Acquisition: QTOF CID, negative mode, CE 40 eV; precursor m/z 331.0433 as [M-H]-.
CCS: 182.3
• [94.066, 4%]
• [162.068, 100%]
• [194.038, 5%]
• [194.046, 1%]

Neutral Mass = 332.0499
Candidate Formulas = C15H13ClN4OS (+2.2 ppm), C20H10ClFN2 (-3.2 ppm), C11H11F2N4O4P (+6.0 ppm); 103 CHNOPSFCl formulas within 10 ppm
Formula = C15H13ClN4OS
Fragments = 94.066 C6H8N-
Smiles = N#CC1(C(=O)Nc2nsc(-c3ccccc3Cl)n2)CCCC1
